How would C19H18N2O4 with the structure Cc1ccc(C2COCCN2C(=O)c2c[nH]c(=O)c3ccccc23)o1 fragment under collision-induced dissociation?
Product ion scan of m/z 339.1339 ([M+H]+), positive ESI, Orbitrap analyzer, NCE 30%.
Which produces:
- Abundant (> 30 %): 172.0392 [C10H6NO2+]
- Less abundant (5–30 %): 86.0600 [C4H8NO+] / 215.0816 [C12H11N2O2+]
- Low abundance (≤ 5 %): 168.1020 [C9H14NO2+]
